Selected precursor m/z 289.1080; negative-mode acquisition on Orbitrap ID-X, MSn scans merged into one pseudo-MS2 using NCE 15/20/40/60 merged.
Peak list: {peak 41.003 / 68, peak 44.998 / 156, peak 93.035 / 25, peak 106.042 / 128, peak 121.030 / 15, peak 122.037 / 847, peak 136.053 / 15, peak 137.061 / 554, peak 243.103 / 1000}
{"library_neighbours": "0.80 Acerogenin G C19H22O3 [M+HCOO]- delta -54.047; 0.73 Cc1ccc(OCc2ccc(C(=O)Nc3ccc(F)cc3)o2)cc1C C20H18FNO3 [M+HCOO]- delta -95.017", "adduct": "[M+HCOO]-", "candidate_formulas": "C15H16O3 (-0.6 ppm), C9H17N4O2P (+3.6 ppm), C10H16F4O2 (+4.7 ppm); 9 CHNOPSFCl formulas within 5 ppm", "formula": "C15H16O3", "np_class": "Shikimates and Phenylpropanoids; Stilbenoids; Monomeric stilbenes", "smiles": "COc1cc(O)cc(CCc2ccccc2O)c1", "name": "Batatasin IV"}
